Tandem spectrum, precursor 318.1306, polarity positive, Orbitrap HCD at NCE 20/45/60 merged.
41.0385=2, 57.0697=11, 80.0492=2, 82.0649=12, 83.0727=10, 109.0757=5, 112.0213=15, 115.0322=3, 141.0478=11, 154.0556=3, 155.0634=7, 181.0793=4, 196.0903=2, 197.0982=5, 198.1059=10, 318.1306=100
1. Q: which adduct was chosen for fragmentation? [M+H]+
2. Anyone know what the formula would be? C13H23N3O2S2
3. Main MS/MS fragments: 141.0478 C6H9N2S+; 112.0213 C5H6NS+; 83.0727 C5H9N+; 82.0649 C5H8N+; 57.0697 C4H9+
4. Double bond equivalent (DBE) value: 4
5. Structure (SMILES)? CCCCS(=O)(=O)N1CCC(c2nnc(CC)s2)CC1
